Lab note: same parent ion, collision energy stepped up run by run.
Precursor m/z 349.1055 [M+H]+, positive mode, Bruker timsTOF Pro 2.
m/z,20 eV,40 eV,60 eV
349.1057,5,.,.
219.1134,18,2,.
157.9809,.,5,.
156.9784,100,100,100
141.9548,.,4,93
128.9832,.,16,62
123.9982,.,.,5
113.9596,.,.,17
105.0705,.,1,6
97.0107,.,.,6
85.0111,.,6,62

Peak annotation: 219.1134 C12H15N2O2+; 156.9784 C6H5OS2+; 141.9548 C5H2OS2+; 128.9832 C5H5S2+; 113.9596 C4H2S2+; 85.0111 C4H5S+
Determine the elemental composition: C17H20N2O2S2
Resolved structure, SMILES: CSc1ccsc1C(=O)Nc1cccc(NC(=O)C(C)(C)C)c1
